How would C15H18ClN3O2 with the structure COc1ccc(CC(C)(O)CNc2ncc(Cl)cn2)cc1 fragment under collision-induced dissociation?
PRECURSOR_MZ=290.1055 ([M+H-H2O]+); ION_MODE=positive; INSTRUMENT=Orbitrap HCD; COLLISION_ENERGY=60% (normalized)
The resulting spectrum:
INTENSE (over 30%): m/z 121.064,142.016
MODERATE (5 to 30%): m/z 91.054
FAINT (up to 5%): m/z 88.075,95.049,107.048,115.005,131.000,161.096,182.048
